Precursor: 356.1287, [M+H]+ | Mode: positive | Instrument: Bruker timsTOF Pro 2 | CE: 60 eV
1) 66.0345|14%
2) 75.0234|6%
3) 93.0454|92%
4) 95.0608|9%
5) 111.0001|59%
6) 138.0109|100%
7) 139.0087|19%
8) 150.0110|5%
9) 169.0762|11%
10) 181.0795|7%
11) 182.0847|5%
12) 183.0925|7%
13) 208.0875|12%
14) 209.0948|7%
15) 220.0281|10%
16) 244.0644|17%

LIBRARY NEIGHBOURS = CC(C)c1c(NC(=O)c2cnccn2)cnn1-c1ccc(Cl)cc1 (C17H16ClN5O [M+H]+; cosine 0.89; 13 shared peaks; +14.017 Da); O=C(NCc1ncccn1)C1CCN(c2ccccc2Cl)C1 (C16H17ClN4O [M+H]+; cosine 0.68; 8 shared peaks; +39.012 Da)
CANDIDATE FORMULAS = C18H20F3NOS (-1.0 ppm), C12H19F6NO4 (-1.1 ppm), C18H18ClN5O (+4.0 ppm), C19H13N7O (+9.2 ppm), C15H18FN3O6 (+9.7 ppm); 77 CHNOPSFCl formulas within 10 ppm
FORMULA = C18H18ClN5O
SMILES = Cc1cnc(C(=O)Nc2cnn(-c3ccccc3Cl)c2C(C)C)cn1
